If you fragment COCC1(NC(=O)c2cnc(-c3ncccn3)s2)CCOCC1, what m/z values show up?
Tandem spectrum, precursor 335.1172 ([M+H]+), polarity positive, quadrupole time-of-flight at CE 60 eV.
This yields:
79.0289, 8 <C4H3N2+>; 93.0452, 17; 106.0403, 7; 120.0558, 39; 123.0016, 8; 137.0169, 19 <C6H5N2S+>; 162.0125, 7 <C7H4N3S+>; 164.0281, 100 <C7H6N3S+>; 166.0236, 7; 207.0337, 6 <C8H7N4OS+>
